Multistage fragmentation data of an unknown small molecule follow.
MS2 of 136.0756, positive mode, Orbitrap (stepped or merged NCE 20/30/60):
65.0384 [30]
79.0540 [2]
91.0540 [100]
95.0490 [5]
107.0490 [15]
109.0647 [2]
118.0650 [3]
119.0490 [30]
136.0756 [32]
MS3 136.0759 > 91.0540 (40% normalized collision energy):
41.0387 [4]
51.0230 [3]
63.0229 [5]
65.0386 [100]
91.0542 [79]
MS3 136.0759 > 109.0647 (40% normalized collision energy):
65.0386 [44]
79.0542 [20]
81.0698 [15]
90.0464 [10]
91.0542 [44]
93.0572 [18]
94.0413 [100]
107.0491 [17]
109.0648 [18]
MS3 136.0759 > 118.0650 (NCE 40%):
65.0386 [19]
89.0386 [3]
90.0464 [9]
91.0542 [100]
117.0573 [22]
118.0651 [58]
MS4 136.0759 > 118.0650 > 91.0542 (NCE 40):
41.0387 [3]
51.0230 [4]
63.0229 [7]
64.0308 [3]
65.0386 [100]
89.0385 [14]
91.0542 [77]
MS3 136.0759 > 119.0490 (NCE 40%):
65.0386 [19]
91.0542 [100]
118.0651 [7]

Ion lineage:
C8H10NO+ -(CH3NO)-> C7H7+
C8H10NO+ -(CHN)-> C7H9O+
C8H10NO+ -(H2O)-> C8H8N+ -(CHN)-> C7H7+
C8H10NO+ -(H3N)-> C8H7O+
1. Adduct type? [M+H-H2O]+
2. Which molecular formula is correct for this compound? C8H11NO2
3. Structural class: 1-hydroxy-2-unsubstituted benzenoids
4. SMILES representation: NCC(O)c1ccc(O)cc1
5. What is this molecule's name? Octopamine
